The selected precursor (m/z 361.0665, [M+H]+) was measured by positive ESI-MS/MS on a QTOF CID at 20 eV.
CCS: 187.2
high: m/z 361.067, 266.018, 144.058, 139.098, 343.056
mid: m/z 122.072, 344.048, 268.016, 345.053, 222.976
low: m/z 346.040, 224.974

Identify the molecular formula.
C16H17BrN4O
What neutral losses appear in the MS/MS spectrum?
H2O (water) to 343.056
Record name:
2-(4-bromophenyl)-N-{2-[(pyrazin-2-yl)amino]ethyl}cyclopropane-1-carboxamide
Can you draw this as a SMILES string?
O=C(NCCNc1cnccn1)C1CC1c1ccc(Br)cc1
